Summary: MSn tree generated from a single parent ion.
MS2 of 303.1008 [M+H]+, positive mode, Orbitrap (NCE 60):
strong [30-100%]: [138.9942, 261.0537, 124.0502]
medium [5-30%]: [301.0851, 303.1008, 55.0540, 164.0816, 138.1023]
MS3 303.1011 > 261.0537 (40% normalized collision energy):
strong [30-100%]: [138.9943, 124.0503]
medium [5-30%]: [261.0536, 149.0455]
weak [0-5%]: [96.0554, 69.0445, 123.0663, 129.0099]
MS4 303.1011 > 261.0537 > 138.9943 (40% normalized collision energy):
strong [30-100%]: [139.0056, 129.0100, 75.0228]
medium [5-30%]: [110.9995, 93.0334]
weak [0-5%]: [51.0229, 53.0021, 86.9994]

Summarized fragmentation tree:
C15H16ClN4O+ -(C3H6)-> C12H10ClN4O+ -(C5H6N4)-> C7H4ClO+
Formula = C15H15ClN4O
Name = 3-CHLORO-N-[2-(PYRROLIDIN-1-YL)PYRIMIDIN-5-YL]BENZAMIDE
Smiles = O=C(Nc1cnc(N2CCCC2)nc1)c1cccc(Cl)c1
